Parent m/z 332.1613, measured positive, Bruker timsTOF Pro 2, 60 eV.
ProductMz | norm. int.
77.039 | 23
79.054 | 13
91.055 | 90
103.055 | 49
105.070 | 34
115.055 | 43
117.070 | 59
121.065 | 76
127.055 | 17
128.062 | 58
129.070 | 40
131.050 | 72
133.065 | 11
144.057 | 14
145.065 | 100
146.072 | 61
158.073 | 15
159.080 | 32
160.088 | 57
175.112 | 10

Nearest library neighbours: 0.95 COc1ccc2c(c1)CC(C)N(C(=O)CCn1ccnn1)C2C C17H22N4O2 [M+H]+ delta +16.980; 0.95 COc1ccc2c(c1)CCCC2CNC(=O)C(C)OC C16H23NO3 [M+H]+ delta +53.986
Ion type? [M+H]+
What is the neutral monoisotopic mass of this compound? 331.1532
Candidate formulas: C17H21N3O4 (+2.5 ppm), C14H25ClF3NO2 (+4.3 ppm), C9H25N5O6S (+4.4 ppm), C12H19F2N7O2 (-8.5 ppm); 44 CHNOPSFCl formulas within 10 ppm
Anyone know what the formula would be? C17H21N3O4
Assign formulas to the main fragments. 145.065 C10H9O+, 131.050 C9H7O+, 121.065 C8H9O+, 117.070 C9H9+, 91.055 C7H7+
Double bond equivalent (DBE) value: 9
What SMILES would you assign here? COc1cccc(C2CC(C)CN2C(=O)Cn2nc(C)oc2=O)c1
Give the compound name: 3-{2-[2-(3-methoxyphenyl)-4-methylpyrrolidin-1-yl]-2-oxoethyl}-5-methyl-2,3-dihydro-1,3,4-oxadiazol-2-one
